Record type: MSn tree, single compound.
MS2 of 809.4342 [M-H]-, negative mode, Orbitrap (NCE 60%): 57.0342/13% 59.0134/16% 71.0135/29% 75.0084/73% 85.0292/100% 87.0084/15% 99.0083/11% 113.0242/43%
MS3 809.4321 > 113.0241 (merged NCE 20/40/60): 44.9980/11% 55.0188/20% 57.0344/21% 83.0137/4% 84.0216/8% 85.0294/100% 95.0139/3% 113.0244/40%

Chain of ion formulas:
C42H65O15- -(C37H60O12)-> C5H5O3-
1. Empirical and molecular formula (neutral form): C42H66O15
2. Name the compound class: Lipids and lipid-like molecules > Prenol lipids > Terpene glycosides
3. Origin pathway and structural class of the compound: Terpenoids > Triterpenoids
4. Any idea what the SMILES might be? CC1(C)CCC2(C(=O)OC3OC(CO)C(O)C(O)C3O)CCC3(C)C(=CCC4C5(C)CCC(OC6OC(C(=O)O)C(O)C(O)C6O)C(C)(CO)C5CCC43C)C2C1
5. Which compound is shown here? Ilexoside xlviii
